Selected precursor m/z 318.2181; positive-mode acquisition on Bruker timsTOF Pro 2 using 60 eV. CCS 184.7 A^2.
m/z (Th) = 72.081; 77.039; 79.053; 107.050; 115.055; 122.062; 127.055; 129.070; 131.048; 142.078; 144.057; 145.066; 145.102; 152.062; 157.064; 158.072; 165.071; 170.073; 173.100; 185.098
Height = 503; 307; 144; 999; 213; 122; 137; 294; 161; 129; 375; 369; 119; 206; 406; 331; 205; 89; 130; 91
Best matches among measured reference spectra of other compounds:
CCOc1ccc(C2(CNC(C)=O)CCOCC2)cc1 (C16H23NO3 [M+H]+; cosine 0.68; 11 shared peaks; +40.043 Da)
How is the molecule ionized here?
[M+H]+
Which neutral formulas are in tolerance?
C18H27N3O2 (+1.6 ppm), C16H32NO3P (-3.6 ppm), C13H28ClN7 (+4.3 ppm), C16H26F3N3 (+9.3 ppm); 12 CHNOPSFCl formulas within 10 ppm
State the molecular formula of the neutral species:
C18H27N3O2
Which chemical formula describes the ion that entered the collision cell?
C18H28N3O2+
What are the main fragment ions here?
157.064 C11H9O+, 152.062 C12H8+, 145.066 C10H9O+, 129.070 C10H9+, 115.055 C9H7+, 107.050 C7H7O+, 77.039 C6H5+, 72.081 C4H10N+
Substructures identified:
amide; primary amine; secondary amine; benzene ring; piperidine
Compound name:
1-{4-amino-3,4-dihydrospiro[1-benzopyran-2,4'-piperidin]-1'-yl}-2-[(propan-2-yl)amino]ethan-1-one
Identify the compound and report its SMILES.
CC(C)NCC(=O)N1CCC2(CC1)CC(N)c1ccccc1O2
